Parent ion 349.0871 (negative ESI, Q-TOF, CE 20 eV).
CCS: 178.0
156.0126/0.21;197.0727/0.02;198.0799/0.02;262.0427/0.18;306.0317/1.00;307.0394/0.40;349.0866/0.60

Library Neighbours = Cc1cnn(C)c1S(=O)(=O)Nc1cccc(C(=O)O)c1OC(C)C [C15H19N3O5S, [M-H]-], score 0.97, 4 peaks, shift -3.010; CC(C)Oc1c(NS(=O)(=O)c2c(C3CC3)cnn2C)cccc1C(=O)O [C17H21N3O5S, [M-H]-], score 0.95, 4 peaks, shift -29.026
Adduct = [M-H]-
Formula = C16H18N2O5S
Fragments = 307.0394 C13H11N2O5S-, 306.0317 C13H10N2O5S-, 156.0126 C6H6NO2S-
Name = 3-(6-methylpyridine-3-sulfonamido)-2-(propan-2-yloxy)benzoic acid
Smiles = Cc1ccc(S(=O)(=O)Nc2cccc(C(=O)O)c2OC(C)C)cn1
